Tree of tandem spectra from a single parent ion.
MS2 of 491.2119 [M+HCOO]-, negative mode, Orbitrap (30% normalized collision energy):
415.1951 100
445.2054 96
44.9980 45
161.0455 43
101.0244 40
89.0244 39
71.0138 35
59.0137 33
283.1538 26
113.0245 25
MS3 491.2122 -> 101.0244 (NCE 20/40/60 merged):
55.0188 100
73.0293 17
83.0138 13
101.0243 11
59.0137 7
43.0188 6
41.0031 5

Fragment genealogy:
C22H35O12- -(C18H30O9)-> C4H5O3-
Q: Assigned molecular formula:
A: C21H34O10
Q: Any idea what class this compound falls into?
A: Carbohydrates and carbohydrate conjugates
Q: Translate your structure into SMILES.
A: CC(=O)C1CC(C(C)(C)OC2OC(CO)C(O)C(O)C2O)CCC2(CO)OC(=O)CC12
